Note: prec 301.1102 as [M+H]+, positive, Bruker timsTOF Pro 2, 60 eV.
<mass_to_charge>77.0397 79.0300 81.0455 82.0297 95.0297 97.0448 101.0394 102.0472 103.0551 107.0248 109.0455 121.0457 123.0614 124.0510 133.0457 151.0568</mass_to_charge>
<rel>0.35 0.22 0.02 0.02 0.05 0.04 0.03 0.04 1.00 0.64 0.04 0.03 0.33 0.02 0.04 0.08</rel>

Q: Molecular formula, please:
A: C15H13FN4O2
Q: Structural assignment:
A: Cc1noc2ncnc(NC3CCOc4ccc(F)cc43)c12
